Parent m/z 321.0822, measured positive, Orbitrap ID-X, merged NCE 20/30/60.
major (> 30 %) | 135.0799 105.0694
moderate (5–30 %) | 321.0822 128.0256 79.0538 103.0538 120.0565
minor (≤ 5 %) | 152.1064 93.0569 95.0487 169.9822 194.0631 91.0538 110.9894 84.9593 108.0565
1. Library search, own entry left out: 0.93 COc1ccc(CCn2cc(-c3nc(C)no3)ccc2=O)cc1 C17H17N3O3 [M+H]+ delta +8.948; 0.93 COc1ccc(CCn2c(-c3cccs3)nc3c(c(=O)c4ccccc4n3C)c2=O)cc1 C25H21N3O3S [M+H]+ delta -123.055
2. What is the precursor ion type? [M+H]+
3. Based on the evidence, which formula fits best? C16H17ClN2OS
4. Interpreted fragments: 135.0799 C9H11O+; 128.0256 C6H7ClN+; 105.0694 C8H9+; 103.0538 C8H7+; 79.0538 C6H7+
5. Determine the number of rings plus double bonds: 9
6. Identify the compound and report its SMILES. COc1ccc(CCNC(=S)Nc2cccc(Cl)c2)cc1
